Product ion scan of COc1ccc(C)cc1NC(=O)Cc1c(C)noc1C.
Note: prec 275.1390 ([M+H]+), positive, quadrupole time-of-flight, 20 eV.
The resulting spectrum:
   peak_mz   Relative
=====================
   68.0495          4
  110.0605         35
  123.0681          4
  138.0552          8
  138.0919        100
  275.1396         22
